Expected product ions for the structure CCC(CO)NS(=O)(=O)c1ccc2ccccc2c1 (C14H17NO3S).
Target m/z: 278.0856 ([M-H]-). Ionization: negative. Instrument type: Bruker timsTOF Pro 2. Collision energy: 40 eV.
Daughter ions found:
minor (up to 5%): 79.9812 [H2NO2S-],115.0556
dominant (over 30%): 127.0557 [C10H7-],142.0665,143.0503,191.0178 [C10H7O2S-],206.0289 [C10H8NO2S-]
